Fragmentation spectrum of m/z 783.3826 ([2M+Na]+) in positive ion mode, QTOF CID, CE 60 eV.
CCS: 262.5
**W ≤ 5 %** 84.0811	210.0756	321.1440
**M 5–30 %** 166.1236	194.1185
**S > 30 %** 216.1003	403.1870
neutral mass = 380.1961
formula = C20H24N6O2
smiles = Cc1cc(C)n2ncc(-c3noc(C4CCCCN4C(=O)C4CC4C)n3)c2n1
